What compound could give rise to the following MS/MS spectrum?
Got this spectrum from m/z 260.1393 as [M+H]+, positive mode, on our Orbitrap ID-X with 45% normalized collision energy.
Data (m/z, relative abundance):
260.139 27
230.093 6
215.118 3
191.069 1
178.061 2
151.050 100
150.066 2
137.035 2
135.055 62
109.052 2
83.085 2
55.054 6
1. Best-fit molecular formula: C14H17N3O2
2. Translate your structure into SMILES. COc1cc(-c2noc(C(C)(C)C3CC3)n2)ccn1
